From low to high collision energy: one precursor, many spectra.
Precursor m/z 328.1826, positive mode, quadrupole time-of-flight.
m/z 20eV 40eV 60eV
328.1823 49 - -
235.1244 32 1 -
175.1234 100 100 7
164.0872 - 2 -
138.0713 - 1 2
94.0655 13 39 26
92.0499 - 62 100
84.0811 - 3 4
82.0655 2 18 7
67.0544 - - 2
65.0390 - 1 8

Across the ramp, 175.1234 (C11H15N2+) is the base peak at the low end and 92.0499 (C6H6N+) at the high end.
Adduct: [M+H]+
Formula: C19H22FN3O
Smiles: Cc1ccc(NC(=O)C2CCCCN2Cc2cccnc2)c(F)c1
